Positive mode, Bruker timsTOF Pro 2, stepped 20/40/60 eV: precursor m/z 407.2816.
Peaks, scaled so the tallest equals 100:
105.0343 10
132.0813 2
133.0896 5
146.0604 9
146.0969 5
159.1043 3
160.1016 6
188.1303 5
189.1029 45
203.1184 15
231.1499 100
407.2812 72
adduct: [M+H]+
neutral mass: 406.2733
precursor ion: C25H35N4O+
formula: C25H34N4O
smiles: CC(C)N1CCN(c2ccc(C(=O)N3CCN(C)CC3c3ccccc3)cc2)CC1
